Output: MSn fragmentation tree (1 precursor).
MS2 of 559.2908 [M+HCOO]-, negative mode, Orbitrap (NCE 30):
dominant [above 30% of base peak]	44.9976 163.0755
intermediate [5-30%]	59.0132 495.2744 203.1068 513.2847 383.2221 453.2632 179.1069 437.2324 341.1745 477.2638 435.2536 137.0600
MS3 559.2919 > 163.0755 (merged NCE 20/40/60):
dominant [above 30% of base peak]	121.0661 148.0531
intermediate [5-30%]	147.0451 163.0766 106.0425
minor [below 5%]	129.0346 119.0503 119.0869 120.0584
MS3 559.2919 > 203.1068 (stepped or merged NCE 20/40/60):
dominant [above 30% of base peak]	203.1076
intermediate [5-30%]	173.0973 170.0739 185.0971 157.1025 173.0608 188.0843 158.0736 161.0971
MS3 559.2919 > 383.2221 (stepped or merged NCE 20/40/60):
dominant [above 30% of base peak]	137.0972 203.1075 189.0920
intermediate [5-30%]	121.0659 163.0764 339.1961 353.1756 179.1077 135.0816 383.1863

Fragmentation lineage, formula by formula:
C31H43O9- -(C21H32O7)-> C10H11O2-
C31H43O9- -(C18H28O7)-> C13H15O2-
C31H43O9- -(C7H12O5)-> C24H31O4-
1. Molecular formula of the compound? C30H42O7
2. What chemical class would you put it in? Lipids and lipid-like molecules > Steroids and steroid derivatives
3. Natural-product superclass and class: Terpenoids; Triterpenoids
4. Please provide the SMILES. CC(C)(O)C=CC(=O)C(C)(O)C1C(O)CC2(C)C3CC=C4C(C=C(O)C(=O)C4(C)C)C3(C)C(=O)CC12C
5. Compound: Cucurbitacin I
6. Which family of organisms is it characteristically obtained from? Cucurbitaceae
